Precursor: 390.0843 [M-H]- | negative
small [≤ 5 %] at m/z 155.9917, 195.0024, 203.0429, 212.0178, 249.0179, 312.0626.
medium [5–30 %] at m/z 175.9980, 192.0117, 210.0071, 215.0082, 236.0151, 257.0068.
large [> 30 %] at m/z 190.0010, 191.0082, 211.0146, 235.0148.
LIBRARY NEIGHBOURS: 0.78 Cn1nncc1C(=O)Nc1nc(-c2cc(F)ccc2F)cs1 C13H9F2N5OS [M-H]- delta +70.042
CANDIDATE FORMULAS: C17H15F2N5O2S (+0.3 ppm), C10H23FN5O4PS2 (+0.7 ppm), C14H14ClN9O3 (+2.0 ppm), C12H19ClN7O4P (-2.3 ppm), C8H18ClF4N5O6 (+8.7 ppm); 159 CHNOPSFCl formulas within 10 ppm
FORMULA: C17H15F2N5O2S
FRAGMENTS: 211.0146 C9H5F2N2S-; 191.0082 C9H4FN2S-; 175.9980 C9H3FNS-
SMILES: CC1(Cn2cc(C(=O)Nc3nc(-c4cc(F)ccc4F)cs3)nn2)COC1
INSTRUMENT: Bruker timsTOF Pro 2
COLLISION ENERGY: 40 eV
CCS: 199.2
